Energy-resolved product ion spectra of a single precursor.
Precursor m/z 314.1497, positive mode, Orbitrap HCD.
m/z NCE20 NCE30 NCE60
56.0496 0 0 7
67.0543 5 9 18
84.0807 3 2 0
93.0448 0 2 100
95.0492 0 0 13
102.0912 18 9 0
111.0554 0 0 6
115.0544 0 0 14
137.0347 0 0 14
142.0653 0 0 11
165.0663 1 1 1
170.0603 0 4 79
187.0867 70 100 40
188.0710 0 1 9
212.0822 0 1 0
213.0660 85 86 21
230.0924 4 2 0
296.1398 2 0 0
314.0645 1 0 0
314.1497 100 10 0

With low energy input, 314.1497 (C17H20N3O3+) is the prominent product ion; with high energy input, 93.0448 (C5H5N2+) is.
{"adduct": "[M+H]+", "fragments": "213.0660 C12H9N2O2+; 187.0867 C11H11N2O+; 170.0603 C11H8NO+; 142.0653 C10H8N+; 137.0347 C6H5N2O2+; 102.0912 C5H12NO+; 95.0492 C6H7O+; 93.0448 C5H5N2+", "formula": "C17H19N3O3", "smiles": "O=C(NCC1CC(O)C1)Nc1cccc(Oc2ccccc2)n1"}
